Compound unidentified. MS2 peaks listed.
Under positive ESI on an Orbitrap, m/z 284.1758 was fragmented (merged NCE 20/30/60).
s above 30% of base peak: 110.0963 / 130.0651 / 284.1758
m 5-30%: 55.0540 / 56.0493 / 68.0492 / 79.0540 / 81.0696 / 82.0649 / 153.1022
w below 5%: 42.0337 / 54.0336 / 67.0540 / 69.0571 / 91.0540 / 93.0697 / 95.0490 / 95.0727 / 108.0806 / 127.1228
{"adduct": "[M+H]+", "formula": "C17H21N3O", "groups": "amide, tertiary amine, benzene ring, indole, piperidine", "smiles": "c1[nH]c2ccccc2c1CC(=O)NC1CN2CCC1CC2"}
